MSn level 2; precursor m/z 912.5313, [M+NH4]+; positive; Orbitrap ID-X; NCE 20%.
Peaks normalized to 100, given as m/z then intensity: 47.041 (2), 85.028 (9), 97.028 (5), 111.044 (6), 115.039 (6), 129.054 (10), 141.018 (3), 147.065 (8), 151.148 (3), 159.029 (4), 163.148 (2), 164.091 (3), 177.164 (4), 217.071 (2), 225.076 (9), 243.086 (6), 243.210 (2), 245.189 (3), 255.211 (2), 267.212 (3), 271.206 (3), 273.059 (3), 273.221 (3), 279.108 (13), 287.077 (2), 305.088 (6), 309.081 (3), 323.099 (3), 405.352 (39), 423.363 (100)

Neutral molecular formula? C47H74O16. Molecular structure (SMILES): CC1OC(OC2C(O)C(C(=O)O)OC(OC3CCC4(C)C(CCC5(C)C4C=CC4=C6CC(C)(C)CC(O)C6(C)CCC45C)C3(C)C)C2OC2OCC(O)C(O)C2O)C(O)C(O)C1O.
